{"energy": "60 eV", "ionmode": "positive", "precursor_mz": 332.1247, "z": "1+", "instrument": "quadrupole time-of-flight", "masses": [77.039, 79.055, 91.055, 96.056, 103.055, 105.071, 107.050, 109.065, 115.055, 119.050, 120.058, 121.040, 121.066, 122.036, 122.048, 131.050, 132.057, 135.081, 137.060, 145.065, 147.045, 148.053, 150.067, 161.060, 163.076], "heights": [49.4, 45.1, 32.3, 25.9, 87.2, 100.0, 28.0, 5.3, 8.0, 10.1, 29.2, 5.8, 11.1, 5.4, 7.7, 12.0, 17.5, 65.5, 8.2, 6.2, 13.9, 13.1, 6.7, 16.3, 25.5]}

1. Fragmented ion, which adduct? [M+H]+
2. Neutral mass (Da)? 331.1168
3. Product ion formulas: 135.081 C9H11O+; 120.058 C6H6N3+; 107.050 C7H7O+; 105.071 C8H9+; 103.055 C8H7+; 91.055 C7H7+; 79.055 C6H7+; 77.039 C6H5+
4. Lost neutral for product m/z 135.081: C7H7N3O4
5. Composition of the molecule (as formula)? C16H17N3O5
6. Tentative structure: COc1ccc2c(c1)CC(C(=O)Nc1cnn(CC(=O)O)c1)CO2
